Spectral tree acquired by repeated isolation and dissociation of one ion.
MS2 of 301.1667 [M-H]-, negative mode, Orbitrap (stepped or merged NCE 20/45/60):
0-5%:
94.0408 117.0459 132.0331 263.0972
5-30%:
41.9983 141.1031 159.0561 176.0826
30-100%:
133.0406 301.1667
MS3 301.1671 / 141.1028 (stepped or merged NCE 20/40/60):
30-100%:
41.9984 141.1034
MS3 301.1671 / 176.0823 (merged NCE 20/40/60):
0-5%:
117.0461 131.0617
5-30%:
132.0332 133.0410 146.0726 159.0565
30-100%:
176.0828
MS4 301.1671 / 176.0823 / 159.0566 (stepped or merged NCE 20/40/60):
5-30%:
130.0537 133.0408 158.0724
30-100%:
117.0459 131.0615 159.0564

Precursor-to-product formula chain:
C16H21N4O2-, minus C9H8N2O gives C7H13N2O-
C16H21N4O2-, minus C7H11NO gives C9H10N3O-, minus H3N gives C9H7N2O-
formula: C16H22N4O2
smiles: [nH]1c(=O)n(CCNC(=O)CCC2CCNC2)c2ccccc12
